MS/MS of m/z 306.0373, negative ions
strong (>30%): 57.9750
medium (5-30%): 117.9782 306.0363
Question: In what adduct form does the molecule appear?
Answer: [M-H]-
Question: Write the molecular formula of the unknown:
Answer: C13H13N3O2S2
Question: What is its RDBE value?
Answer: 9
Question: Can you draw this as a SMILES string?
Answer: S(CCn1c(=O)[nH]c2ccccc2c1=O)C1=NCCS1
Question: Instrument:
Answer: Orbitrap ID-X
Question: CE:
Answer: NCE 20
